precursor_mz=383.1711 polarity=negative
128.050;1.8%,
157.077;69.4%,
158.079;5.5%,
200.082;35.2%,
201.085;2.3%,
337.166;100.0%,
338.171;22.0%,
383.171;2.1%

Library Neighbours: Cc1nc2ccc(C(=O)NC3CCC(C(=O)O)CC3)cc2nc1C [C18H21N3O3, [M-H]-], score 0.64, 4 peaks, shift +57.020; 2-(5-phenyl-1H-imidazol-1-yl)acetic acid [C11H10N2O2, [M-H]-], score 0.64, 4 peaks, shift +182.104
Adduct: [M+HCOO]-
Candidate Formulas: C16H26ClF3N2 (-2.3 ppm), C19H22N4O2 (-4.1 ppm), C16H31FO2S2 (-6.1 ppm); 36 CHNOPSFCl formulas within 10 ppm
Formula: C19H22N4O2
Fragments: 337.166 C19H21N4O2-, 200.082 C11H10N3O-, 157.077 C10H9N2-
Smiles: CCc1noc(CC)c1CNC(=O)NCc1ccc2ncccc2c1
Instrument: Bruker timsTOF Pro 2
Collision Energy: stepped 20/40/60 eV
Ccs: 206.4
